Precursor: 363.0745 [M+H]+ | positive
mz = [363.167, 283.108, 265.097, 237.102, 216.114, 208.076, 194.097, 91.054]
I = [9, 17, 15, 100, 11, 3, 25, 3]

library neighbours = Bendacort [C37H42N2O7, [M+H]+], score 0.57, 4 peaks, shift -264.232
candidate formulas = C16H7FN8O2 (-1.0 ppm), C16H15N2O6P (+1.2 ppm), C14H16ClFN2O6 (-2.4 ppm), C18H16ClFN2OS (+4.5 ppm); 75 CHNOPSFCl formulas within 5 ppm
formula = C16H15N2O6P
class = Diphenylmethanes
smiles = O=C1NC(c2ccccc2)(c2ccccc2)C(=O)N1COP(=O)(O)O
name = Fosphenytoin
instrument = Orbitrap ID-X
collision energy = 15% (normalized)
